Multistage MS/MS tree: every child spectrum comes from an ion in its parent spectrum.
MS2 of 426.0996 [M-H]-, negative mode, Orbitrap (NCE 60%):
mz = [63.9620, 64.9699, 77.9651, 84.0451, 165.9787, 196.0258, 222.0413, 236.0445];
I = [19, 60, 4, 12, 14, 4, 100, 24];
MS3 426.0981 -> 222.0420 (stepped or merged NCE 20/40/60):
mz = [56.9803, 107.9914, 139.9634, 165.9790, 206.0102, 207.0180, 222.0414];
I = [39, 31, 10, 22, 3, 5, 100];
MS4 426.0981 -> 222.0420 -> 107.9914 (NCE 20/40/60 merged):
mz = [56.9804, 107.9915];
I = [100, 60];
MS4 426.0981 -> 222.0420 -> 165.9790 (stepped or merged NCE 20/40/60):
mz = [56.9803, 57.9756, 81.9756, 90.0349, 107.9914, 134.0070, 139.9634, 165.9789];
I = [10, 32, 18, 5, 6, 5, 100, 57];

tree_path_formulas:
C18H24N3O3S3- -(C7H12N2O3S)-> C11H12NS2- -(C4H8)-> C7H4NS2-
FORMULA	C18H25N3O3S3
SMILES	CC(C)(C)c1csc(-c2csc(S(=O)(=O)NCCCN3CCCC3=O)c2)n1
